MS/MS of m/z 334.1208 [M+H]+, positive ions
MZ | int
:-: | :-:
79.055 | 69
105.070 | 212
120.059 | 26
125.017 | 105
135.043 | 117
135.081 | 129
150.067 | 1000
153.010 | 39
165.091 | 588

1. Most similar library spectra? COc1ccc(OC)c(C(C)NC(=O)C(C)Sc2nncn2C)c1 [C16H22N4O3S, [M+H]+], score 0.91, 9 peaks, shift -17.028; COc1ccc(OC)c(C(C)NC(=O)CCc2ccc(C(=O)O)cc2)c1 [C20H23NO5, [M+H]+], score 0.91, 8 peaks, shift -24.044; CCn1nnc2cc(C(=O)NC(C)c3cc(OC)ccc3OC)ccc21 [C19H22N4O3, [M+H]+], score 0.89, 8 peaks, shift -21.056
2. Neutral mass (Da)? 333.1147
3. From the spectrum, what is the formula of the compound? C16H19N3O3S
4. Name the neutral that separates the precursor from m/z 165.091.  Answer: C6H7N3OS
5. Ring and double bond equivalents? 9
6. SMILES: COc1ccc(OC)c(C(C)NC(=O)CSc2ncccn2)c1
7. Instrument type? Bruker timsTOF Pro 2
8. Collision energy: 40 eV
9. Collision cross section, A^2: 181.3
